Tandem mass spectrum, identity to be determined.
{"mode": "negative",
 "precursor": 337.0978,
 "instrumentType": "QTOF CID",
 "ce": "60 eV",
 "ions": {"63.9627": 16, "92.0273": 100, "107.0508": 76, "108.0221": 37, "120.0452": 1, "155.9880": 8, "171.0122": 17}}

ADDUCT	[M-H]-
NEUTRAL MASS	338.1049
FRAGMENTS	171.0122 C7H7O3S-; 107.0508 C7H7O-; 63.9627 O2S-
FORMULA	C14H18N4O4S
GROUPS	amide, methoxy, aniline nitrogen, sulfonamide, benzene ring, pyrazole
SMILES	COc1ccc(S(=O)(=O)Nc2c(C(C)C)n[nH]c2C(N)=O)cc1
